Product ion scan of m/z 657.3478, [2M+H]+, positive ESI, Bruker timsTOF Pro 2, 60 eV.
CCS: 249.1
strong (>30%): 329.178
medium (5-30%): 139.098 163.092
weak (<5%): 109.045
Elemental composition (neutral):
C18H21FN4O
Which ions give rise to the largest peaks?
139.098 C6H11N4+
From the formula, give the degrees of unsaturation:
10
SMILES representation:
Cc1nnc2n1CCN(C(=O)C1(c3ccccc3F)CCCC1)C2
